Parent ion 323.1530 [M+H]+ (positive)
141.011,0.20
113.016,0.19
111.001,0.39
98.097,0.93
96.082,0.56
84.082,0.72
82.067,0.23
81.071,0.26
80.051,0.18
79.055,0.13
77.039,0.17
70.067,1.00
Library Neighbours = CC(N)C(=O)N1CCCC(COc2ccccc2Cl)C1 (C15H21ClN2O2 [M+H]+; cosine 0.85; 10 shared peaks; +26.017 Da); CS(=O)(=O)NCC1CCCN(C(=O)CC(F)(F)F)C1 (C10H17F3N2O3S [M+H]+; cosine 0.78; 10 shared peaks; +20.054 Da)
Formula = C17H23ClN2O2
Smiles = c1cccc(OCC2CCCN(C(=O)CNC3CC3)C2)c1Cl
Instrument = Bruker timsTOF Pro 2
Collision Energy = 60 eV
Ccs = 172.4
